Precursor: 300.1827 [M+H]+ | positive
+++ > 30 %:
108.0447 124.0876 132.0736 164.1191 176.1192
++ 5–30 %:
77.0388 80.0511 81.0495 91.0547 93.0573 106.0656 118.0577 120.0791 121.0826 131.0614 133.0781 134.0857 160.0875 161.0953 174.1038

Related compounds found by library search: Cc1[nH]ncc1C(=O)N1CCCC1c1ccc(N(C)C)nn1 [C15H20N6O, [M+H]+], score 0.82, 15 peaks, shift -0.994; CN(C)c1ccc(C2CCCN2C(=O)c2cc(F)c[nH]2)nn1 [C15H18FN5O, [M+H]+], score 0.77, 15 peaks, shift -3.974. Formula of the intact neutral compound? C16H21N5O. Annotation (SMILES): Cc1c[nH]cc1C(=O)N1CCCC1c1ccc(N(C)C)nn1. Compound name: N,N-dimethyl-6-[1-(4-methyl-1H-pyrrole-3-carbonyl)pyrrolidin-2-yl]pyridazin-3-amine. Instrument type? Bruker timsTOF Pro 2. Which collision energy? 60 eV. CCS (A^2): 172.8.
